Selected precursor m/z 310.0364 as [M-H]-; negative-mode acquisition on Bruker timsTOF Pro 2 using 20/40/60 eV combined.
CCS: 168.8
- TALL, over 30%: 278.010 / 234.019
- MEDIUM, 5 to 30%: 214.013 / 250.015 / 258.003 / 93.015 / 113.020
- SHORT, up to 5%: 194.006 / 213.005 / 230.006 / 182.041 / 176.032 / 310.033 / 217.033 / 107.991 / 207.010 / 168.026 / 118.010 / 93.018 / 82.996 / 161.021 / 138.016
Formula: C14H11F2NO3S
Smiles: COC(=O)C(NC(=O)c1ccsc1)c1cc(F)ccc1F
